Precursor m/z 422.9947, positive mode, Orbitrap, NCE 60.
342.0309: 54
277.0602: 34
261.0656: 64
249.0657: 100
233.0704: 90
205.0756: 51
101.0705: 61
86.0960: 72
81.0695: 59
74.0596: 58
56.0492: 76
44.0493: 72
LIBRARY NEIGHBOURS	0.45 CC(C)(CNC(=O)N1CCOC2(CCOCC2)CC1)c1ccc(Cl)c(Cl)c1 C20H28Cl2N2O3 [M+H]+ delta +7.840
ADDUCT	[M+H]+
FORMULA	C16H10N2O8S2
PRECURSOR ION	C16H11N2O8S2+
FRAGMENTS	342.0309 C16H10N2O5S+; 261.0656 C16H9N2O2+; 233.0704 C15H9N2O+
SMILES	O=C1C(c2[nH]c3ccc(S(=O)(=O)O)cc3c2O)=Nc2ccc(S(=O)(=O)O)cc21
NAME	Indigotindisulfonic acid
